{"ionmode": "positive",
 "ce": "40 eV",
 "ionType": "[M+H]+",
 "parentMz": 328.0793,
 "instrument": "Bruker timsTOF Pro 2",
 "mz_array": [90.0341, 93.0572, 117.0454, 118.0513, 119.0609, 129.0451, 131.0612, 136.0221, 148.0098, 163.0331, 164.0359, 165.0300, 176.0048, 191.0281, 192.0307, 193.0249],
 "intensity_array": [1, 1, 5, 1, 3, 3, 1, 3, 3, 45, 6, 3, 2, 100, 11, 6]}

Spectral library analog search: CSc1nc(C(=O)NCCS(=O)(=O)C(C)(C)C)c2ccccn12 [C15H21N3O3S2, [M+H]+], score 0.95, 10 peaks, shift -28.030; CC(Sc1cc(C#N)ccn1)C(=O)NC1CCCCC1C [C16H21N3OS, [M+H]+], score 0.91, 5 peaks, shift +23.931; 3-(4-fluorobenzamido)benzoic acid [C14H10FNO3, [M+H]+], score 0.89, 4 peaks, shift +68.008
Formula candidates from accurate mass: C9H14FN3O9 (+1.9 ppm), C9H18Cl2F3N3O2 (-2.4 ppm), C13H17N3O3S2 (+2.7 ppm), C9H17N3O8S (-4.9 ppm), C9H14F5NO6 (-6.4 ppm); 73 CHNOPSFCl formulas within 10 ppm
Assigned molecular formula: C13H17N3O3S2
Structure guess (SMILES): n12ccccc1c(C(=O)NCCS(=O)(=O)CC)nc2SC
